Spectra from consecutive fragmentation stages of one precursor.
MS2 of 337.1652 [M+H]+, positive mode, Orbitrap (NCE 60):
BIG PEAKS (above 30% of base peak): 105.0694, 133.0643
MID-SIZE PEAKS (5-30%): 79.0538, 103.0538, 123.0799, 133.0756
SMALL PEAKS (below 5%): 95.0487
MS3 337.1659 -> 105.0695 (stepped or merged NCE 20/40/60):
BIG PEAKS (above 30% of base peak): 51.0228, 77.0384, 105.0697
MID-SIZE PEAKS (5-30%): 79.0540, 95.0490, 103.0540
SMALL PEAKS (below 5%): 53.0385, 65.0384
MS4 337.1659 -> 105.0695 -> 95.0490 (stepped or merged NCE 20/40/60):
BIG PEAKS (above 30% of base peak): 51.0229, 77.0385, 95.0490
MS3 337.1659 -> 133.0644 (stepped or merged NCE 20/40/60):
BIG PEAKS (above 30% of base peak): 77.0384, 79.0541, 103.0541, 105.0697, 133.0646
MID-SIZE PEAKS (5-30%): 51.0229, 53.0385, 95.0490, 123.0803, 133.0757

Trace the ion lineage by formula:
C19H21N4O2+ -(C11H12N4O2)-> C8H9+
C19H21N4O2+ -(C10H12N4O)-> C9H9O+
1. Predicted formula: C19H20N4O2
2. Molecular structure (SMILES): Cc1ccc(C)c(C(=O)N2CCN(c3nc4cccnc4o3)CC2)c1
3. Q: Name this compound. 1-(2,5-DIMETHYLBENZOYL)-4-{[1,3]OXAZOLO[5,4-B]PYRIDIN-2-YL}PIPERAZINE
